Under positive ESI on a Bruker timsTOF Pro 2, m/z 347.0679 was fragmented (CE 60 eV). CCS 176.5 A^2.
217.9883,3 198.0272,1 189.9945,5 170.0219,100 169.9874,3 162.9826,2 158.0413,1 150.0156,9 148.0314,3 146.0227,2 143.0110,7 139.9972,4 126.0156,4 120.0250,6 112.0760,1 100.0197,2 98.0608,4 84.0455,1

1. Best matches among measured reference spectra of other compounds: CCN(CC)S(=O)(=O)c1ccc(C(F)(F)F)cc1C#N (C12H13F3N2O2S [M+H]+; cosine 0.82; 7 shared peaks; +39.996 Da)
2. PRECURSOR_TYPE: [M+H]+
3. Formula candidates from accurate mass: C14H13F3N2O3S (+2.1 ppm), C11H15ClN6O3S (-2.5 ppm), C12H10N8O3S (+2.8 ppm), C14H11ClN6O3 (+7.2 ppm); 127 CHNOPSFCl formulas within 10 ppm
4. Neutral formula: C14H13F3N2O3S
5. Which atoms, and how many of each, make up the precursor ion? C14H14F3N2O3S+
6. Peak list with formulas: 170.0219 C8H3F3N+; 169.9874 C7H2F2NS+; 143.0110 C7H2F3+; 98.0608 C5H8NO+
7. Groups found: amide, sulfone, nitrile, benzene ring, trifluoromethyl
8. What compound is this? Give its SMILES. CC(C(=O)NC1CC1)S(=O)(=O)c1ccc(C#N)c(C(F)(F)F)c1
9. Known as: 2-[4-cyano-3-(trifluoromethyl)benzenesulfonyl]-N-cyclopropylpropanamide
